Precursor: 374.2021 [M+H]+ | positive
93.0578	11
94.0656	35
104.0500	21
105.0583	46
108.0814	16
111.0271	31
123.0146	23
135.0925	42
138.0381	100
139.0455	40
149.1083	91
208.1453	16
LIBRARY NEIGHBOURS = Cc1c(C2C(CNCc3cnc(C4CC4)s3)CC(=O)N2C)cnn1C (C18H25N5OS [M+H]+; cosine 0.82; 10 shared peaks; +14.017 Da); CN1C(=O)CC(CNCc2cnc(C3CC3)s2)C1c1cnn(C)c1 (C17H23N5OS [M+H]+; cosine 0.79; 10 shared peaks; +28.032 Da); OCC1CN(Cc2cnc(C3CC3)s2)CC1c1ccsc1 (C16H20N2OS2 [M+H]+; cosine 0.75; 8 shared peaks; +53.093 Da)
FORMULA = C19H27N5OS
FRAGMENTS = 149.1083 C9H13N2+; 139.0455 C7H9NS+; 138.0381 C7H8NS+; 135.0925 C8H11N2+; 123.0146 C6H5NS+; 105.0583 C7H7N+; 104.0500 C7H6N+; 94.0656 C6H8N+
GROUPS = lactam, secondary amine, pyrazole, thiazole
SMILES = Cc1nn(C)c(C)c1C1C(CNCc2cnc(C3CC3)s2)CC(=O)N1C
INSTRUMENT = Bruker timsTOF Pro 2
COLLISION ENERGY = 60 eV
CCS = 188.9
